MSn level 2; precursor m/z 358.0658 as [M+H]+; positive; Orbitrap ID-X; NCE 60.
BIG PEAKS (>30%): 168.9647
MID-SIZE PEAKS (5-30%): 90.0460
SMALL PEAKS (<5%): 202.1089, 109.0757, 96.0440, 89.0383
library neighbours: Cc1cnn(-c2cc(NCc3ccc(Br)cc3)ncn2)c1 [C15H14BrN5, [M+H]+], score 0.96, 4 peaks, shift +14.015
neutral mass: 357.0589
formula: C16H16BrN5
fragments: 168.9647 C7H6Br+; 90.0460 C7H6+
smiles: Cc1cc(C)n(-c2ccnc(NCc3ccc(Br)cc3)n2)n1
